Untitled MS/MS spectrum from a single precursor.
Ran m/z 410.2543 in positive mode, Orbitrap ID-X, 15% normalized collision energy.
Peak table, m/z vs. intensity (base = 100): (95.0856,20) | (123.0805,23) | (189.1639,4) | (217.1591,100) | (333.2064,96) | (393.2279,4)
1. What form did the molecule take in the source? [M+NH4]+
2. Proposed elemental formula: C22H32O6
3. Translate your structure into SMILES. CC(=O)OC1(C)C(OC(=O)C2(C)OC2C)CCC2(C)CC(=O)C(=C(C)C)CC21
